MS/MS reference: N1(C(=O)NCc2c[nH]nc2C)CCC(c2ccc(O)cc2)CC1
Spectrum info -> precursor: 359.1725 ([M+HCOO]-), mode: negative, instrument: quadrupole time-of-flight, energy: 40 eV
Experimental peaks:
176.1079 49 C11H14NO-
219.1144 100 C12H15N2O2-
270.1629 34
